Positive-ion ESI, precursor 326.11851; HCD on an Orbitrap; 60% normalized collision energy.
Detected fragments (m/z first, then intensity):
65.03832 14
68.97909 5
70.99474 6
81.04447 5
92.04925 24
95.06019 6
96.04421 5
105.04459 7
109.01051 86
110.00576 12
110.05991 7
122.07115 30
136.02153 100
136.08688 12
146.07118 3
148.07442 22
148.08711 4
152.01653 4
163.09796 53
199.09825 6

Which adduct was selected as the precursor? [M+H]+. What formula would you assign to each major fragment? 163.09796 C8H11N4+; 148.08711 C8H10N3+; 148.07442 C7H8N4+. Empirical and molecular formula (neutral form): C15H15N7S. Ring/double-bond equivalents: 12. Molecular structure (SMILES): n1nc(CNc2cc(C)nc3cc(C)nn23)cn1-c1cccs1.
